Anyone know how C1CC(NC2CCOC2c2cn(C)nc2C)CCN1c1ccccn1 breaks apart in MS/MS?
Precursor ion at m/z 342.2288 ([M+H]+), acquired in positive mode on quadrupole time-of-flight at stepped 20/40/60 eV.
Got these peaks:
peak_mz    Abund
78.034     16
107.061    100
109.076    19
133.077    18
161.108    47
165.103    19
222.161    42
342.229    32
